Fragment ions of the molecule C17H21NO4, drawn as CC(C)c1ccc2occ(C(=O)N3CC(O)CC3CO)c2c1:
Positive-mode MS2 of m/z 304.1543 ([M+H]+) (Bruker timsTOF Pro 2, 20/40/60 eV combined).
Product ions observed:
strong (>30%): 187.0765 [C12H11O2+]
medium (5-30%): 100.0763 [C5H10NO+] 115.0552 [C9H7+] 116.0633 [C9H8+] 144.0583 [C10H8O+] 304.1547 [C17H22NO4+]
weak (<5%): 145.0293 [C9H5O2+] 172.0529 [C11H8O2+]
CCS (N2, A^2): 174.8
